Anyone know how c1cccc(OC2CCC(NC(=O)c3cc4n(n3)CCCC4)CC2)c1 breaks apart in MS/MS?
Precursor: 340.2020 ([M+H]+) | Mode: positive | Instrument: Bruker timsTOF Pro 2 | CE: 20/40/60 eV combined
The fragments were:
m/z 77.0392,3 / 79.0549,2 / 81.0705,6 / 149.0715,100 / 166.0980,15 / 246.1607,2 / 340.2025,18.
